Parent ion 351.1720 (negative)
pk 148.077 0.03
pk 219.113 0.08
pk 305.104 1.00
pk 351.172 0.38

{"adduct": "[M-H]-", "formula": "C21H24N2O3", "fragments": "305.104 C19H15NO3-; 219.113 C12H15N2O2-; 148.077 C9H10NO-", "instrument": "Orbitrap ID-X", "collision_energy": "20% (normalized)"}
